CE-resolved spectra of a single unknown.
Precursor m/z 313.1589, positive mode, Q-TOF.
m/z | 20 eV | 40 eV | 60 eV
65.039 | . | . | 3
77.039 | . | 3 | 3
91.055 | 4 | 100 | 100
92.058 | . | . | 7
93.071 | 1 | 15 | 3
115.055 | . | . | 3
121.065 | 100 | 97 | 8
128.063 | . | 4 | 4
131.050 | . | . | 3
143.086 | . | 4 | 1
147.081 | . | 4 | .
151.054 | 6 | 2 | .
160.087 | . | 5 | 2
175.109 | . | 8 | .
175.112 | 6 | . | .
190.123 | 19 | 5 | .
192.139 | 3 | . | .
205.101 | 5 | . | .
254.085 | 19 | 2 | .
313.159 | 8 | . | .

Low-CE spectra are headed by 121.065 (C8H9O+); high-CE spectra are headed by 91.055 (C7H7+).
adduct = [M+H]+
fragments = 254.085 C12H16NO3S+; 190.123 C12H16NO+; 121.065 C8H9O+; 93.071 C7H9+; 91.055 C7H7+
formula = C15H24N2O3S
smiles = COc1ccccc1CC1CCCN1S(=O)(=O)NC(C)C
name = 2-[(2-methoxyphenyl)methyl]-N-(propan-2-yl)pyrrolidine-1-sulfonamide
